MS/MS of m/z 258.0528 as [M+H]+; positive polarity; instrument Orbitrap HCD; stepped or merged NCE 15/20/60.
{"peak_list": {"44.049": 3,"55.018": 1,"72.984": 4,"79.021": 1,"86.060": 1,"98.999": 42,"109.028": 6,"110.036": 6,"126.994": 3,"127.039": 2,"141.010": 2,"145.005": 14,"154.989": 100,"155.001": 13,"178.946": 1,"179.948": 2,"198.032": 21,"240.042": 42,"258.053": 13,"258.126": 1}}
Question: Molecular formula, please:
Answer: C11H12ClNO4
Question: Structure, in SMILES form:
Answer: c1cc(O)cc(C(=O)N(C)CCC(=O)O)c1Cl
